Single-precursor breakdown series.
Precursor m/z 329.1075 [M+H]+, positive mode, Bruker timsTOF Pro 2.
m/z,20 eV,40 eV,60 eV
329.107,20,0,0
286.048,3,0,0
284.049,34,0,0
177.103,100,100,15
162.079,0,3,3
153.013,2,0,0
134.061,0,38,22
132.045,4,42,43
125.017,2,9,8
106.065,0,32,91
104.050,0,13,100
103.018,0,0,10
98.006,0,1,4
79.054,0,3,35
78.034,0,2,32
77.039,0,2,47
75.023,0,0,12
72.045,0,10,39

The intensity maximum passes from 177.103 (C10H13N2O+) at low energy to 104.050 (C7H6N+) at high energy.
formula: C16H16N4O2S
smiles: CN(C)C(=O)c1cccc(NCc2nc(-c3cccs3)no2)c1
name: N,N-dimethyl-3-({[3-(thiophen-2-yl)-1,2,4-oxadiazol-5-yl]methyl}amino)benzamide
